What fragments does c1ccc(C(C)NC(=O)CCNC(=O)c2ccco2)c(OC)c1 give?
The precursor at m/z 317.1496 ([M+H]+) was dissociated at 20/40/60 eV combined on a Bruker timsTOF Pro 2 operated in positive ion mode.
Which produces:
• 77.0390 → 13 "C6H5+"
• 79.0546 → 13 "C6H7+"
• 95.0136 → 8 "C5H3O2+"
• 103.0550 → 13 "C8H7+"
• 105.0707 → 35 "C8H9+"
• 120.0578 → 4 "C8H8O+"
• 124.0404 → 4 "C6H6NO2+"
• 135.0814 → 100 "C9H11O+"
• 166.0508 → 14 "C8H8NO3+"
• 183.0768 → 4 "C8H11N2O3+"
